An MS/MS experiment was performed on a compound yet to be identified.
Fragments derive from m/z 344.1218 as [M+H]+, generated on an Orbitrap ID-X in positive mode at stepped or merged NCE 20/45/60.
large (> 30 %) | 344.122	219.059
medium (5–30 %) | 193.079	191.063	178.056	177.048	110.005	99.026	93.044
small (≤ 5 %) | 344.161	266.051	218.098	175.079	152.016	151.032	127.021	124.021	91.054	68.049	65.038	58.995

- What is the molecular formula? C18H18FN3OS
- Proposed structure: Cc1ccc(NC(=O)c2sc(-n3cccc3)nc2C(C)C)cc1F
- Compound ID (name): N-(3-FLUORO-4-METHYLPHENYL)-4-(PROPAN-2-YL)-2-(1H-PYRROL-1-YL)-1,3-THIAZOLE-5-CARBOXAMIDE
